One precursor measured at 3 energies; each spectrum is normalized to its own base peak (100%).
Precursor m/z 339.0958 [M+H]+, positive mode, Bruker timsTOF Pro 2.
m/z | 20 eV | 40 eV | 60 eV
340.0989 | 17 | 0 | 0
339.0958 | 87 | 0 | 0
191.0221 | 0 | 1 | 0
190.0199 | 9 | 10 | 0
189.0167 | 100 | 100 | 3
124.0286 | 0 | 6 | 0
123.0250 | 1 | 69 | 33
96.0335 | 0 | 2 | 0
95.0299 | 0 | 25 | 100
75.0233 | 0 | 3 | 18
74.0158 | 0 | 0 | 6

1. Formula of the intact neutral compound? C16H13F3N2O3
2. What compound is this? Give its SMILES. CC1CN(C(=O)c2ccccc2OC(F)(F)F)c2cccnc2O1
3. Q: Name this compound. 3-methyl-1-[2-(trifluoromethoxy)benzoyl]-1H,2H,3H-pyrido[2,3-b][1,4]oxazine
